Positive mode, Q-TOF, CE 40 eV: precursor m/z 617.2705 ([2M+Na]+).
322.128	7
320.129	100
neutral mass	297.1399
formula	C15H23NO3S
